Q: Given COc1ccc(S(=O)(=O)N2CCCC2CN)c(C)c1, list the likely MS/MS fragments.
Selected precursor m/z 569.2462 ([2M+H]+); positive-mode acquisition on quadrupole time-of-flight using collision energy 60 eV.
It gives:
# Low abundance (<5%)
70.065 [C4H8N+]	82.066 [C5H8N+]	84.082 [C5H10N+]	109.065 [C7H9O+]
# Less abundant (5-30%)
137.058	163.055	268.099 [C13H18NO3S+]
# Abundant (>30%)
121.065 [C8H9O+]	185.027 [C8H9O3S+]
CCS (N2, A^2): 237.7
